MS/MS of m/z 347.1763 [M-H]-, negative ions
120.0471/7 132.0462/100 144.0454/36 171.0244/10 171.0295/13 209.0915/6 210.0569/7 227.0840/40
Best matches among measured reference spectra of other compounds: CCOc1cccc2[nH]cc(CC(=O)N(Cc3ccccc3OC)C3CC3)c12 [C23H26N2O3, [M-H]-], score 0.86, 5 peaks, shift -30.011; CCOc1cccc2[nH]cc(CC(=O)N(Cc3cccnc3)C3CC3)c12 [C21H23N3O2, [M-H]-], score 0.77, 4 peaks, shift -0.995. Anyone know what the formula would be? C22H24N2O2. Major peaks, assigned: 227.0840 C13H11N2O2-; 210.0569 C13H8NO2-; 144.0454 C9H6NO-; 132.0462 C8H6NO-. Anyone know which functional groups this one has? amide, benzene ring, indole. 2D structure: CCOc1cccc2[nH]cc(CC(=O)N(Cc3ccccc3)C3CC3)c12. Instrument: Bruker timsTOF Pro 2. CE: 40 eV. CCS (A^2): 183.9.
